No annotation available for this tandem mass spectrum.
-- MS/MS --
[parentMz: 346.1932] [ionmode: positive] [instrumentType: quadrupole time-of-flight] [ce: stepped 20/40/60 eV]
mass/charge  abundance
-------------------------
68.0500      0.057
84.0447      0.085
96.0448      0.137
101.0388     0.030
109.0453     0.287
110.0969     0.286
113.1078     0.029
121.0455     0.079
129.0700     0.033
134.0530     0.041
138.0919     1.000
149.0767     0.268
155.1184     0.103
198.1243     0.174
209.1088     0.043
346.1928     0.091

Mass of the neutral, [M+H]+ basis: 346.1932 - 1.0073 = 345.1859 Da
Elemental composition C19H24FN3O2 (+1.9 ppm, RDBE 9), picked from 41 formulas within 10 ppm.
Going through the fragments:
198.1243 C9H16N3O2+, loss of C10H9F
149.0767 C10H10F+, loss of C9H15N3O2
138.0919 C8H12NO+, loss of C11H13FN2O
110.0969 C7H12N+, loss of C12H13FN2O2
109.0453 C7H6F+, loss of C12H19N3O2; fluorobenzyl
Cleaved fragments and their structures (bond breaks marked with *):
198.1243 *NC(=O)NC1CC(=O)N(C2CC2C)C1
149.0767 *C1(c2cccc(F)c2)CCC1
138.0919 *C1CC(=O)N(C2CC2C)C1
Compound: 3-[1-(3-fluorophenyl)cyclobutyl]-1-[1-(2-methylcyclopropyl)-5-oxopyrrolidin-3-yl]urea. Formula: C19H24FN3O2. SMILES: CC1CC1N1CC(NC(=O)NC2(c3cccc(F)c3)CCC2)CC1=O.
